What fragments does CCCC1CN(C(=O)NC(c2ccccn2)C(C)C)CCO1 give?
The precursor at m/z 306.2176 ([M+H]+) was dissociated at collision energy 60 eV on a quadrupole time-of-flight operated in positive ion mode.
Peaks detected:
LOW (up to 5%): m/z 70.0295 [C3H4NO+] 79.0420 [C5H5N+] 91.0547 117.0577 [C8H7N+] 132.0815 [C9H10N+]
MID (5 to 30%): m/z 78.0347 [C5H4N+] 106.0652 [C7H8N+]
HIGH (over 30%): m/z 92.0501 [C6H6N+] 93.0579 [C6H7N+] 118.0656 [C8H8N+] 119.0731 [C8H9N+] 134.0969 [C9H12N+]
CCS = 178.3
